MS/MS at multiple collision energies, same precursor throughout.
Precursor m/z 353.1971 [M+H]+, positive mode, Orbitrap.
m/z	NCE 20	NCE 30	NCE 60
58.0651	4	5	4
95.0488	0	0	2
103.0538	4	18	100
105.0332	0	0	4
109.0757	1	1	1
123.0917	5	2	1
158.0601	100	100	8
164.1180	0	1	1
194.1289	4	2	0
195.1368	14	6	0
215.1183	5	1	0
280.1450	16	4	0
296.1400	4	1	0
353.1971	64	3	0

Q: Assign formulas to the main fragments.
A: 280.1450 C17H18N3O+, 158.0601 C10H8NO+
Q: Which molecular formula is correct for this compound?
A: C20H24N4O2
Q: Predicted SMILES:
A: Cc1nn(Cc2ncc(-c3ccccc3)o2)c(C)c1C1COCCN1C
